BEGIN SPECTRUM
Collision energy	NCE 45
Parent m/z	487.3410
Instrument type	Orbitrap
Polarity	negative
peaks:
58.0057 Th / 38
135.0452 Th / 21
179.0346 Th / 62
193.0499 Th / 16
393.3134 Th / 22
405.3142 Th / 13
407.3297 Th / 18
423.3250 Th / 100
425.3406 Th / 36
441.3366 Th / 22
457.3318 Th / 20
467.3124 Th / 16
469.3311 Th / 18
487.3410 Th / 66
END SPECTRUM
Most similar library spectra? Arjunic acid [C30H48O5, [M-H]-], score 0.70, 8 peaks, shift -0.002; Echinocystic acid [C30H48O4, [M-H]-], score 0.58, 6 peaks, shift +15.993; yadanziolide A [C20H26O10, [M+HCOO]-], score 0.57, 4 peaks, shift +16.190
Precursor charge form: [M-H]-
Formula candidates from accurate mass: C26H52N2O2S2 (+2.6 ppm), C21H45ClN10O (+3.4 ppm), C28H50F2O2S (-3.4 ppm), C30H48O5 (-3.9 ppm), C21H44F4N6O2 (+4.3 ppm); 26 CHNOPSFCl formulas within 5 ppm
Which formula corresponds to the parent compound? C30H48O5
Which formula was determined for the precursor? C30H47O5-
Write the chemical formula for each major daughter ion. 469.3311 C30H45O4-; 457.3318 C29H45O4-; 441.3366 C29H45O3-; 425.3406 C29H45O2-; 423.3250 C29H43O2-; 393.3134 C28H41O-; 135.0452 C8H7O2-; 58.0057 C2H2O2-
